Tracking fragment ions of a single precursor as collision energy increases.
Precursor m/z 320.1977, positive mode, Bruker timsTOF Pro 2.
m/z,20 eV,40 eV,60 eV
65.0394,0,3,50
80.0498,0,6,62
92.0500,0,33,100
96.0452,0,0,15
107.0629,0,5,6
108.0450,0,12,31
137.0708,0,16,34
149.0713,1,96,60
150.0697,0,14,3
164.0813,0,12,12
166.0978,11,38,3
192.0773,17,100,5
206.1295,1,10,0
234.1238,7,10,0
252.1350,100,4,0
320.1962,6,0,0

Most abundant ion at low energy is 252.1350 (C12H18N3O3+); at high energy it is 92.0500 (C6H6N+).
1. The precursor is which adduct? [M+H]+
2. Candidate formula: C17H25N3O3
3. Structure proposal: CCC(OC1CCCC1)C(=O)N1CCc2c(ncn(C)c2=O)C1
4. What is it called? 7-[2-(cyclopentyloxy)butanoyl]-3-methyl-3H,4H,5H,6H,7H,8H-pyrido[3,4-d]pyrimidin-4-one
